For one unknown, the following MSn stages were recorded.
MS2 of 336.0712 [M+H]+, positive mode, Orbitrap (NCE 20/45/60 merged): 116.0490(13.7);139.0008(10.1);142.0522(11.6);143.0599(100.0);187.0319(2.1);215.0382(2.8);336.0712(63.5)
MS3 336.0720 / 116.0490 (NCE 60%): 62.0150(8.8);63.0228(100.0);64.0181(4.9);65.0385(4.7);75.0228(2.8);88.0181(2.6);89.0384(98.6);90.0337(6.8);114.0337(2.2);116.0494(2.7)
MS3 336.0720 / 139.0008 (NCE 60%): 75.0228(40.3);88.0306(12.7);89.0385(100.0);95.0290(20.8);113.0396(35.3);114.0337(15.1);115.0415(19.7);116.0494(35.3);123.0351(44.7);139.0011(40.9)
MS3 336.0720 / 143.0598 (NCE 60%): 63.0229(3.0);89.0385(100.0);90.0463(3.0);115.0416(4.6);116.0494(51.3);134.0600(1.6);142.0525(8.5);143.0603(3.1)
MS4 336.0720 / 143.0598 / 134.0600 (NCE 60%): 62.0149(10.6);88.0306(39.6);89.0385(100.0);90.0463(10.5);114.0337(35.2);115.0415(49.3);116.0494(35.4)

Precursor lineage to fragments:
C17H11FN5S+, minus C9H5FN4S gives C8H6N+
- MolecularFormula: C17H10FN5S
- Structure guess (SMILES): Fc1cccc(-c2nn3c(-c4cc5ccccc5[nH]4)nnc3s2)c1
- What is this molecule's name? 2-[6-(3-fluorophenyl)[1,2,4]triazolo[3,4-b][1,3,4]thiadiazol-3-yl]-1H-indole
